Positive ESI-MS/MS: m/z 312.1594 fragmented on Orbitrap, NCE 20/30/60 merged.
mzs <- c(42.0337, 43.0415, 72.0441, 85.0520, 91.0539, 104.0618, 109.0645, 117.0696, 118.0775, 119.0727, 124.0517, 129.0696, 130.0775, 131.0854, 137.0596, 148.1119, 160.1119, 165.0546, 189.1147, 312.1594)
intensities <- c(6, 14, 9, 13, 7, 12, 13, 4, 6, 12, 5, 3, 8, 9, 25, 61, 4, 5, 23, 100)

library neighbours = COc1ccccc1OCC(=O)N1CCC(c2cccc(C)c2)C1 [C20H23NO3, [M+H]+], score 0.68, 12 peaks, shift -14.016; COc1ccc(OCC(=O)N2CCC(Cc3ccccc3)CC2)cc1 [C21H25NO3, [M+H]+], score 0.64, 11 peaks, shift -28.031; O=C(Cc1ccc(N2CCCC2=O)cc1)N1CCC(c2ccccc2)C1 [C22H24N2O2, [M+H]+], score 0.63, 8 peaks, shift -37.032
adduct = [M+H]+
formula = C19H21NO3
fragments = 189.1147 C12H15NO+; 148.1119 C10H14N+; 137.0596 C8H9O2+
rdbe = 10
smiles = COc1ccc(OCC(=O)N2CCC(c3ccccc3)C2)cc1
